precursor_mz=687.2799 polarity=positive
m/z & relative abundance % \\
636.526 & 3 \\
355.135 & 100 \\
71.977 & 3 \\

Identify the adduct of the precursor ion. [2M+Na]+
Neutral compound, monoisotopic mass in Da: 332.1449
Deduce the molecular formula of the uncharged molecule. C17H18F2N4O
MS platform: Bruker timsTOF Pro 2
Energy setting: 60 eV
CCS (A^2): 260.9
